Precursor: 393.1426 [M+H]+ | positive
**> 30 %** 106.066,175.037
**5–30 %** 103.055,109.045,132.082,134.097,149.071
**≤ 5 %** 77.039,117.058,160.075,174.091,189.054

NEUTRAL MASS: 392.1348
FORMULA: C20H19F3N2O3
FRAGMENTS: 175.037 C8H6F3O+, 149.071 C8H9N2O+, 134.097 C9H12N+, 103.055 C8H7+, 77.039 C6H5+
RDBE: 11
SMILES: NC(=O)c1cccc2c1CCCN2C(=O)CCc1ccc(OC(F)(F)F)cc1
INSTRUMENT: Bruker timsTOF Pro 2
COLLISION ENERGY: 60 eV
CCS: 189.1
